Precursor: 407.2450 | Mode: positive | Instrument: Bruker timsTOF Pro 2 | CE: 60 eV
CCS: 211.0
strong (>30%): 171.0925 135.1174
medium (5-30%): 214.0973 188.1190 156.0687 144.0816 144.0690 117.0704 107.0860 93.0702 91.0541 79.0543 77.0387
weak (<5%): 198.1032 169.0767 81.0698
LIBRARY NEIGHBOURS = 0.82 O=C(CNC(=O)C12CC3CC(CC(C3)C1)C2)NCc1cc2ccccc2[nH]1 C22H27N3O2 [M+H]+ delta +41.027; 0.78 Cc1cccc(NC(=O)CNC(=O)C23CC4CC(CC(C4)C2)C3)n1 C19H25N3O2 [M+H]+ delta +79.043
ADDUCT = [M+H]+
NEUTRAL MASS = 406.2369
FORMULA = C24H30N4O2
FRAGMENTS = 188.1190 C11H14N3+; 171.0925 C11H11N2+; 156.0687 C10H8N2+; 144.0816 C10H10N+; 135.1174 C10H15+; 107.0860 C8H11+; 93.0702 C7H9+; 79.0543 C6H7+
SMILES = CC(NC(=O)CNC(=O)C12CC3CC(CC(C3)C1)C2)c1ccc(-n2ccnc2)cc1
NAME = 2-[(adamantan-1-yl)formamido]-N-{1-[4-(1H-imidazol-1-yl)phenyl]ethyl}acetamide
